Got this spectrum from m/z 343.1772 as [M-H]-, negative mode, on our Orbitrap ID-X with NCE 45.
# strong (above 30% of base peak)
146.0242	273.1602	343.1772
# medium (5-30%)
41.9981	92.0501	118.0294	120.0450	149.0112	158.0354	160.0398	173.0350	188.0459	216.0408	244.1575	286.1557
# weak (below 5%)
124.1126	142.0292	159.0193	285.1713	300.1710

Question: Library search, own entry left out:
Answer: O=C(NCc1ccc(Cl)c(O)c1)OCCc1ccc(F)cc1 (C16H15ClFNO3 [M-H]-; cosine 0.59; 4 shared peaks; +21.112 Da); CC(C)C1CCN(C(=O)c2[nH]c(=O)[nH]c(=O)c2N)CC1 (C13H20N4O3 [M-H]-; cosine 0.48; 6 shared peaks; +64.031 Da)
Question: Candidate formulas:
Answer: C14H29FO8 (-0.5 ppm), C18H24N4O3 (-1.1 ppm), C9H26FN8O3P (-1.4 ppm), C10H26ClFN8O2 (-1.9 ppm); 23 CHNOPSFCl formulas within 5 ppm
Question: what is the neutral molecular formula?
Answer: C18H24N4O3
Question: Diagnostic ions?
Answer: 41.9981 = cyanate
Question: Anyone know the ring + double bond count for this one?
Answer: 9
Question: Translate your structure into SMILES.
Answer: CC1CCN(C(=O)Nc2ccc(C3=NNC(=O)CO3)cc2)CC1(C)C
